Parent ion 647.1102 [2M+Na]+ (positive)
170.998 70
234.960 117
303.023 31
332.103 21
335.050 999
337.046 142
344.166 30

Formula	C13H16N2O3S2
Smiles	COC(CS(=O)(=O)Nc1nsc2ccccc12)C1CC1
Name	N-(1,2-benzothiazol-3-yl)-2-cyclopropyl-2-methoxyethane-1-sulfonamide
Instrument	Bruker timsTOF Pro 2
Collision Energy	stepped 20/40/60 eV
Ccs	247.2
